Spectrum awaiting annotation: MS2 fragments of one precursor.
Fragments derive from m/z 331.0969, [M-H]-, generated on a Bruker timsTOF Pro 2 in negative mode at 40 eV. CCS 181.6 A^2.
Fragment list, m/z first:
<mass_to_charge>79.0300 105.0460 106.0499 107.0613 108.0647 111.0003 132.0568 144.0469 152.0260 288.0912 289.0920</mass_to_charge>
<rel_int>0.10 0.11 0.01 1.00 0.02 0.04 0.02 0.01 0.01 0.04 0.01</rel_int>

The [M-H]- assignment implies a neutral mass of 331.0969 + 1.0073 = 332.1042 Da.
81 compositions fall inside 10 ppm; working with C16H17ClN4O2 (+0.5 ppm; RDBE 10).
Identify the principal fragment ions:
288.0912 C15H15ClN3O-, loss of isocyanic acid (CHNO)
111.0003 C6H4Cl-, loss of C10H12N4O2
107.0613 C6H7N2-, loss of C10H9ClN2O2
105.0460 C6H5N2-, loss of C10H11ClN2O2
79.0300 C4H3N2-, loss of C12H13ClN2O2
Taken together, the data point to 2-(3-chlorophenyl)-2-({4H,5H,6H-pyrrolo[1,2-b]pyrazol-3-yl}formamido)propanamide (C16H17ClN4O2; CC(NC(=O)c1cnn2c1CCC2)(C(N)=O)c1cccc(Cl)c1).
